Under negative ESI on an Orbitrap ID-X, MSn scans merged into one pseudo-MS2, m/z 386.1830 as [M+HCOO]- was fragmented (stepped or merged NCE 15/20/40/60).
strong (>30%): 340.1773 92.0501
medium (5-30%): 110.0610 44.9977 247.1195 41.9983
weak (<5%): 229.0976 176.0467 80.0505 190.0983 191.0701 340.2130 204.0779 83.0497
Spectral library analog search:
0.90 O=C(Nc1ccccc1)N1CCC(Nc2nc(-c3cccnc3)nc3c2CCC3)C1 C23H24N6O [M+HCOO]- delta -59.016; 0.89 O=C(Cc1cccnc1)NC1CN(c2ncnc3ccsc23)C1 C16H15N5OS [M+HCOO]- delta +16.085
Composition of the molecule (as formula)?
C18H23N5O2
Which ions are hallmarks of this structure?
41.9983 = cyanate
Key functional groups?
amide; urea; benzene ring; piperidine; pyrazole
Please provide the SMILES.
CN(C(=O)C1CCCN(C(=O)Nc2ccccc2)C1)c1cnn(C)c1
